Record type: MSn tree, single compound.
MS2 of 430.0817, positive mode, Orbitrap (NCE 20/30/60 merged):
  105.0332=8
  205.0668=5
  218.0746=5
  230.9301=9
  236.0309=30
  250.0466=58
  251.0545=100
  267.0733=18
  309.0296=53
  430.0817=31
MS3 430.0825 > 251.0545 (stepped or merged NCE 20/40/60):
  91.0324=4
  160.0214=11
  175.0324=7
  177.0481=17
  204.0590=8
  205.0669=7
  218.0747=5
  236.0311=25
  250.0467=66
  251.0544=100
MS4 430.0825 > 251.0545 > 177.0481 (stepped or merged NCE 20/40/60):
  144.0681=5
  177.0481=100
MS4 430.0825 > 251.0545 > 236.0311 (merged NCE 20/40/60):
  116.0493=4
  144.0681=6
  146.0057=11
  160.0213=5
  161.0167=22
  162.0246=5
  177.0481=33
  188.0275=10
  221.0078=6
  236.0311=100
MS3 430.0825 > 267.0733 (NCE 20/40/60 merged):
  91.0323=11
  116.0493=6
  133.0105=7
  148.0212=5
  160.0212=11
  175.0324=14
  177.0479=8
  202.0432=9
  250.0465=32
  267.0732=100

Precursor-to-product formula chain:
C19H20N5OS3+ -(C8H7N2OS)-> C11H13N3S2+ -(CH3)-> C10H10N3S2+
C19H20N5OS3+ -(C8H5NOS)-> C11H15N4S2+
1. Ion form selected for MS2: [M+H]+
2. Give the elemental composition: C19H19N5OS3
3. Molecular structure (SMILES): N(C(=O)c1ccccc1)C(=S)NNc1nc(SC)nc2sc3c(c12)CCCC3
